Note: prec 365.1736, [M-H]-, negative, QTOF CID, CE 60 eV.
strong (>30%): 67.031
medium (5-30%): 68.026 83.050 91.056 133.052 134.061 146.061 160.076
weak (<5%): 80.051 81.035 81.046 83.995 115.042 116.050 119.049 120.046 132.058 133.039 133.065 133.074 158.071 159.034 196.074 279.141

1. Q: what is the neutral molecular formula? C19H22N6O2
2. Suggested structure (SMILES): O=C(NC1CC(Cn2cccn2)CC1O)c1ccc(Cn2ccnn2)cc1
